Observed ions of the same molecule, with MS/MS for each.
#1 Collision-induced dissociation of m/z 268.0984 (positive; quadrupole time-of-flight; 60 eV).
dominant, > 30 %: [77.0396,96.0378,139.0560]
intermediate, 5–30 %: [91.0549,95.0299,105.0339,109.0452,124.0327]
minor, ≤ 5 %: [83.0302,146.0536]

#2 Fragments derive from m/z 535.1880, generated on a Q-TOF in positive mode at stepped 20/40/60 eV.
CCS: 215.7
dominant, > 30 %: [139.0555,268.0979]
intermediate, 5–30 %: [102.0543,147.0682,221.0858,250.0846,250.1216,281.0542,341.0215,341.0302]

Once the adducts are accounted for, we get 267.0911 from 268.0984 as [M+H]+, 267.0904 from 535.1880 as [2M+H]+.
formula	C13H14FNO4
fragments	from the [2M+H]+ precursor, 268.0979 C13H15FNO4+, 147.0682 C9H9NO+, 139.0555 C8H8FO+, 102.0543 C4H8NO2+
smiles	c1cc(OC)c(F)cc1CC(=O)NC1(C(=O)O)CC1
name	1-[2-(3-fluoro-4-methoxyphenyl)acetamido]cyclopropane-1-carboxylic acid
